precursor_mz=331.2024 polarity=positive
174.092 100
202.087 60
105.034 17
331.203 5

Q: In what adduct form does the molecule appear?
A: [M+H]+
Q: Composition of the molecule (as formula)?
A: C19H26N2O3
Q: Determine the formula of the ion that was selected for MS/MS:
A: C19H27N2O3+
Q: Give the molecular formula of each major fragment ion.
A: 202.087 C12H12NO2+; 174.092 C11H12NO+; 105.034 C7H5O+
Q: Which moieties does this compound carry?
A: amide, benzene ring, pyrrolidine
Q: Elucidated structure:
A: O1CCCC1C(CC)NC(=O)C1CCCN1C(=O)c1ccccc1
Q: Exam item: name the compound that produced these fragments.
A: 1-benzoyl-N-[1-(oxolan-2-yl)propyl]pyrrolidine-2-carboxamide
Q: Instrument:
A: Bruker timsTOF Pro 2
Q: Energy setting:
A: 20 eV
Q: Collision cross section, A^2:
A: 179.4
